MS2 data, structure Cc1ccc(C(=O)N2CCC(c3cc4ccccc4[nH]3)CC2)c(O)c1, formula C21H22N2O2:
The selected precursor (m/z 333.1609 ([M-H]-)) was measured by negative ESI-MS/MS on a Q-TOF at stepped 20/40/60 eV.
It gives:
| m/z | rel. int. | ion |
|---|---|---|
| 107.0510 | 2 | C7H7O- |
| 116.0503 | 2 | C8H6N- |
| 132.0461 | 3 | C8H6NO- |
| 142.0666 | 9 | C10H8N- |
| 150.0566 | 4 | C8H8NO2- |
| 155.0740 | 5 | C11H9N- |
| 168.0824 | 5 | C12H10N- |
| 170.0980 | 12 | C12H12N- |
| 197.1097 | 13 | C13H13N2- |
| 199.1247 | 100 | C13H15N2- |
| 333.1615 | 86 | C21H21N2O2- |
